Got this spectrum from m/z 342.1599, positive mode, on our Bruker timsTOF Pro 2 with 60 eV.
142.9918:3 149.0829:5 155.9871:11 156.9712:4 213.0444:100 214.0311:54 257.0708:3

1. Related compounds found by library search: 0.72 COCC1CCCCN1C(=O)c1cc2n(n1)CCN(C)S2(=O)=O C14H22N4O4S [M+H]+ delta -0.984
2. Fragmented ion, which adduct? [M+H]+
3. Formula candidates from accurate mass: C14H23N5O3S (+1.4 ppm), C14H21ClFN7 (-1.4 ppm), C10H22F2N7O2P (-4.2 ppm); 44 CHNOPSFCl formulas within 10 ppm
4. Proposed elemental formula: C14H23N5O3S
5. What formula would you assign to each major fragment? 257.0708 C9H13N4O3S+; 213.0444 C7H9N4O2S+; 156.9712 C4HN2O3S+; 155.9871 C4H2N3O2S+; 149.0829 C7H9N4+
6. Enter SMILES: CN1CCN(C(=O)c2cc3n(n2)CCN(C)S3(=O)=O)C(C)(C)C1
